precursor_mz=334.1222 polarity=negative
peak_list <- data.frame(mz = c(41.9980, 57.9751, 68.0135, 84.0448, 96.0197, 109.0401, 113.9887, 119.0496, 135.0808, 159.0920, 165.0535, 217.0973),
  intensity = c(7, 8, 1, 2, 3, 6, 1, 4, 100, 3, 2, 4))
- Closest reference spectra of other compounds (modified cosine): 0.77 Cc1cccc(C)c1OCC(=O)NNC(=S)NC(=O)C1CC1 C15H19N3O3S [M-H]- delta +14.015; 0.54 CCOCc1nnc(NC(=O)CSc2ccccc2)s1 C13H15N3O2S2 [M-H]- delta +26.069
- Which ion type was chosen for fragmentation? [M-H]-
- Uncharged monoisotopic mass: 335.1304
- Formulas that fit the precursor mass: C19H17F4N (-0.7 ppm), C16H21N3O3S (-2.6 ppm), C16H18FN3O4 (+4.0 ppm), C14H20F3N3OS (+4.7 ppm); 31 CHNOPSFCl formulas within 5 ppm
- Provide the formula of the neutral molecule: C16H21N3O3S
- Determine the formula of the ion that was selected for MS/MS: C16H20N3O3S-
- Assign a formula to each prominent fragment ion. 135.0808 C9H11O-; 119.0496 C8H7O-; 57.9751 CNS-; 41.9980 CNO-
- Top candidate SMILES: CC(C)c1ccc(OCC(=O)NNC(=S)NC(=O)C2CC2)cc1
- MS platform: Orbitrap ID-X
- Which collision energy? NCE 60%
